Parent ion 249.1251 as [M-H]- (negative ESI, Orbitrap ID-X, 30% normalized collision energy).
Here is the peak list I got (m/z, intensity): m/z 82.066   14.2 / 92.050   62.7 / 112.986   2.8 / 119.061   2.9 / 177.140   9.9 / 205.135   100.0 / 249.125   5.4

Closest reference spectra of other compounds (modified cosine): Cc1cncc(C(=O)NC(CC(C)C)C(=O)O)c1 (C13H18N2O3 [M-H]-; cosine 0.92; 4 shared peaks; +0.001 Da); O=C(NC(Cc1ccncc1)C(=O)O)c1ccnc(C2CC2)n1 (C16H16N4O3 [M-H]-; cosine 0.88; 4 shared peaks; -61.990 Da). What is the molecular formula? C13H18N2O3. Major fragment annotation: 205.135 C12H17N2O-, 177.140 C11H17N2-, 92.050 C6H6N-, 82.066 C5H8N-. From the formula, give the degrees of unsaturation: 6. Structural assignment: Cc1cccnc1C(=O)NC(CC(C)C)C(=O)O.
